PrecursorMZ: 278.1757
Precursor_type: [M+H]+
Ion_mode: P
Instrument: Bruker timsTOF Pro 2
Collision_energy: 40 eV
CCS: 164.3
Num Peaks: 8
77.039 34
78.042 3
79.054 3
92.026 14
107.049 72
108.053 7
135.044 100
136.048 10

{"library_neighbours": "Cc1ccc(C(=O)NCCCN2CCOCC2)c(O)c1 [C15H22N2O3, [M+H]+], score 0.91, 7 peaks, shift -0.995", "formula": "C16H23NO3", "precursor_ion": "C16H24NO3+", "diagnostic_ions": "135.044 = methylenedioxybenzyl or methoxybenzoyl; 77.039 = phenyl", "smiles": "COc1cccc(C(=O)N2CCCOC(C(C)C)C2)c1"}
